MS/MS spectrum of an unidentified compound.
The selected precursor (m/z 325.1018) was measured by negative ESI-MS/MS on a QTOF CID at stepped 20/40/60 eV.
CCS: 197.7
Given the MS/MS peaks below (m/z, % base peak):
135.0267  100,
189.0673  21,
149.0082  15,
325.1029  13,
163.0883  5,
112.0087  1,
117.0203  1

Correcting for [M-H]-, the parent compound comes out at 325.1018 + 1.0073 = 326.1091 Da.
Formula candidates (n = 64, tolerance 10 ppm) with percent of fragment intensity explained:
C18H18N2O2S +0.5 ppm, 100%
C11H18N8S2 -1.6 ppm, 100%
C13H19ClN6S +3.2 ppm, 100%
Equal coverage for C18H18N2O2S and C11H18N8S2 in the MS/MS; the formula we report is C18H18N2O2S (+0.5 ppm, RDBE 11).
Proposed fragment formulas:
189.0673 C10H9N2O2-, loss of C8H8S
163.0883 C9H11N2O-, loss of C9H6OS
149.0082 C8H5OS-, loss of C10H12N2O
135.0267 C8H7S-, loss of C10H10N2O2
Possible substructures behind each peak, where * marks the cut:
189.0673 *C(=O)Nc1ccc(NC(=O)CC)cc1
163.0883 *Nc1ccc(NC(=O)CC)cc1
135.0267 *C1CSc2ccccc21
In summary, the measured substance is c1ccc2c(c1)SCC2C(=O)Nc1ccc(NC(=O)CC)cc1, of composition C18H18N2O2S.
